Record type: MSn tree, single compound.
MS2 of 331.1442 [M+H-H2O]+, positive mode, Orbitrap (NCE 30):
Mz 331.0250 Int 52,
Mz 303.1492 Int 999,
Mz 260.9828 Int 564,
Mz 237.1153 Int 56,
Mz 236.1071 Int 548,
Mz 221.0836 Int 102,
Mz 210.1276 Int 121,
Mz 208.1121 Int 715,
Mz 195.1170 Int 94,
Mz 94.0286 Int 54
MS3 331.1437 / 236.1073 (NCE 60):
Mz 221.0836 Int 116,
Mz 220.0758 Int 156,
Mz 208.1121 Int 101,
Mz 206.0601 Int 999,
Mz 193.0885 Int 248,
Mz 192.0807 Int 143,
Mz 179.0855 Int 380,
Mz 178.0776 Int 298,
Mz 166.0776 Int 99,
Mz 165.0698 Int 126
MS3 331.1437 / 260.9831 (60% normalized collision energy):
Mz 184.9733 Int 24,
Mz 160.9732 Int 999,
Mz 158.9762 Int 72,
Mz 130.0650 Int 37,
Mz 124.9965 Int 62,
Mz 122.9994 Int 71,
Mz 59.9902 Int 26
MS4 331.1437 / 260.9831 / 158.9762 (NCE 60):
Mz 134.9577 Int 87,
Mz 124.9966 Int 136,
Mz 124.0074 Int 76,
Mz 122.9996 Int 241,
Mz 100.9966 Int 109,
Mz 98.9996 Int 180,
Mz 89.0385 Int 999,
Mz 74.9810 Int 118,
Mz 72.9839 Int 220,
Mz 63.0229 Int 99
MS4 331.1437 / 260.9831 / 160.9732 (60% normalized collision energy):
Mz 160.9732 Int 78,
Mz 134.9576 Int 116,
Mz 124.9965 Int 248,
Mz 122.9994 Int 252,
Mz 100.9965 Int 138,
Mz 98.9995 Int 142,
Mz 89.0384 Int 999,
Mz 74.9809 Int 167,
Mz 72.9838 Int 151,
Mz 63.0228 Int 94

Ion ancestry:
C21H19N2O2+, minus C5H5NO gives C16H14NO+
1. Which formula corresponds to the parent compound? C21H20N2O3
2. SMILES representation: C(=NNC(=O)C(O)(c1ccc(C)cc1)c1ccc(C)cc1)c1ccco1
3. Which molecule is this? N'-(2-furylmethylene)-2-hydroxy-2,2-bis(4-methylphenyl)acetohydrazide
